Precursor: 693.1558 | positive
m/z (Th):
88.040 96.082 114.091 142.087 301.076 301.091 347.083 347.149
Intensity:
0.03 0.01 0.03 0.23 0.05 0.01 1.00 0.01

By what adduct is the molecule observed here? [2M+H]+. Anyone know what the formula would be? C14H19ClN2O4S. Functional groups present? carboxylic acid, tertiary amine, sulfonamide, benzene ring, piperidine, aryl chloride. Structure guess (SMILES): Cc1cccc(Cl)c1S(=O)(=O)NC1CCN(CC(=O)O)CC1. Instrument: Bruker timsTOF Pro 2. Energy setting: 20/40/60 eV combined. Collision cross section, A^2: 249.4.
